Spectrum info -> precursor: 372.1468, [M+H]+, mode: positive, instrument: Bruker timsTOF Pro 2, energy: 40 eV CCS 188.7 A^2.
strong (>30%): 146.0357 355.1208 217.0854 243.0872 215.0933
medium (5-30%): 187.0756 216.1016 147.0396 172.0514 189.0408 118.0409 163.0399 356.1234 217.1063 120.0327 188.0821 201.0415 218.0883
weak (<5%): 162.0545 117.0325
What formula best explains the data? C18H18FN5O3
Compound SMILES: CCC(CNC(=O)c1ccnc2c(C(N)=O)cnn12)Oc1ccccc1F
